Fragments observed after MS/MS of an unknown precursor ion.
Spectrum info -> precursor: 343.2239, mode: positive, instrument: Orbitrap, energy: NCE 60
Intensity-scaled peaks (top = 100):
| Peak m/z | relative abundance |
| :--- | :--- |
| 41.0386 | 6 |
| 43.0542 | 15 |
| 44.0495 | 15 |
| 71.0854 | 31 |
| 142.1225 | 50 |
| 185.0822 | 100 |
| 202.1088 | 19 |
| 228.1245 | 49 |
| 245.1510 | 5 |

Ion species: [M+H]+
What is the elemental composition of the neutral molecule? C18H26N6O
Anyone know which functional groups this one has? amide, pyridine
Elucidated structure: CCC(CC)C(=O)NCCNc1ccc(Nc2cccc(C)n2)nn1
